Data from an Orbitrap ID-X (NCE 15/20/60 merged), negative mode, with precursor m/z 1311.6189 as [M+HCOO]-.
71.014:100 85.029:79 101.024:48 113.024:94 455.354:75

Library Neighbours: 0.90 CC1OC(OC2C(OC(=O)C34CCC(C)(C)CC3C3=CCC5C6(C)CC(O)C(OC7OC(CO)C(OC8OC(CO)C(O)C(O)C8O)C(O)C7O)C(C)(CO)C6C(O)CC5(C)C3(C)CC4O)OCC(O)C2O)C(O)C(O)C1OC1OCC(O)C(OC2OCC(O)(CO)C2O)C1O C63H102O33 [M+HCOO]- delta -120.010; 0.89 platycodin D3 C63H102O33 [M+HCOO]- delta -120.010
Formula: C60H98O28
Fragments: 113.024 C5H5O3-; 101.024 C4H5O3-; 85.029 C4H5O2-; 71.014 C3H3O2-
Smiles: C1(CO)OC(OC2C(O)C(CO)OC(OC3CCC4(C)C(CCC5(C)C4CC=C4C6CC(C)(C)CCC6(C(=O)OC6OC(CO)C(O)C(O)C6O)CCC45C)C3(C)C)C2OC2OC(CO)C(O)C(O)C2O)C(O)C(OC2OC(CO)C(O)C(O)C2O)C1O
Name: Congmunoside X
Main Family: Araliaceae
